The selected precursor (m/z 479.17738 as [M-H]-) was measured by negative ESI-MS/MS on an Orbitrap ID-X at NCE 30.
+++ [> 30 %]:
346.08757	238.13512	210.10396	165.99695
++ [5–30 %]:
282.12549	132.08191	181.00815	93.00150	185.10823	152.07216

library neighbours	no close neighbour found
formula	C25H28N4O4S
smiles	CC(NC(=O)C1CCN(S(=O)(=O)c2ccc(C#N)cc2)CC1)C(=O)N1CCCc2ccccc21
name	1-(4-CYANOBENZENESULFONYL)-N-[1-OXO-1-(1,2,3,4-TETRAHYDROQUINOLIN-1-YL)PROPAN-2-YL]PIPERIDINE-4-CARBOXAMIDE
